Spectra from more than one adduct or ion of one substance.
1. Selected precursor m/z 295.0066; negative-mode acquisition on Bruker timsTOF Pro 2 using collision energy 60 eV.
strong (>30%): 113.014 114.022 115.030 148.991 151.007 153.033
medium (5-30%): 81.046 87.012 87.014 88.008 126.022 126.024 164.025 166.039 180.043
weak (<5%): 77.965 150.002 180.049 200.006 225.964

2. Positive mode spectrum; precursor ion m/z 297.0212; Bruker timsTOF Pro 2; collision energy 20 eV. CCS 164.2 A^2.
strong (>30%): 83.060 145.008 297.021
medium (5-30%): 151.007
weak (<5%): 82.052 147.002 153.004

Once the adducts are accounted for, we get 296.0139 from 295.0066 as [M-H]-, 296.0139 from 297.0212 as [M+H]+.
formula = C11H9ClN4O2S
fragments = from the [M+H]+ precursor, 145.008 C4H5N2O2S+, 83.060 C4H7N2+, 82.052 C4H6N2+
smiles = c1(NS(=O)(=O)c2cnn(C)c2)cc(Cl)ccc1C#N
